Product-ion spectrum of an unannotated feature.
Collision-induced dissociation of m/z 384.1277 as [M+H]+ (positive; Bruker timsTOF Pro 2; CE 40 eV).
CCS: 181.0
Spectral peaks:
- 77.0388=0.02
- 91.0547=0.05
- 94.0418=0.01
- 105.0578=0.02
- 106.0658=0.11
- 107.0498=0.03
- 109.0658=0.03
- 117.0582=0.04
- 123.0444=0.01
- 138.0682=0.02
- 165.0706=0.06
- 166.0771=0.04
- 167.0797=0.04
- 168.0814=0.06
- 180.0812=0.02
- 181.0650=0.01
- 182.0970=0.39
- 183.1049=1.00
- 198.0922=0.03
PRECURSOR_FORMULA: C21H22NO4S+. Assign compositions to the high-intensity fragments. 182.0970 C13H12N+, 165.0706 C13H9+, 106.0658 C7H8N+. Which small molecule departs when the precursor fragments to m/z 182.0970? C8H10O4S. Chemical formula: C21H21NO4S. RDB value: 12. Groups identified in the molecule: methoxy; aniline nitrogen; sulfonamide; benzene ring. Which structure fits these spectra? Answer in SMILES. COc1ccc(OC)c(S(=O)(=O)Nc2ccccc2Cc2ccccc2)c1.
